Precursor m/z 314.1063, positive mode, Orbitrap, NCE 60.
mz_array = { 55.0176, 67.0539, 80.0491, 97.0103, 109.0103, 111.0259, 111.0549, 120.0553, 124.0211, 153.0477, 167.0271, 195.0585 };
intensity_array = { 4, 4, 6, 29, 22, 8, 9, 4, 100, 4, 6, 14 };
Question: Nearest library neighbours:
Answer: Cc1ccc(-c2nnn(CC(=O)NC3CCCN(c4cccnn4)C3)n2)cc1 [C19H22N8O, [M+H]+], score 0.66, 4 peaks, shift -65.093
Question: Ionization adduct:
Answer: [M+H]+
Question: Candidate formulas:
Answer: C9H18Cl2FN7 (+1.7 ppm), C15H15N5OS (-2.3 ppm), C17H16ClN3O (+2.7 ppm); 23 CHNOPSFCl formulas within 5 ppm
Question: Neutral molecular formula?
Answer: C15H15N5OS
Question: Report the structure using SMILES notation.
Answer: CC(=NNC(=O)CCn1nnc2ccccc21)c1cccs1
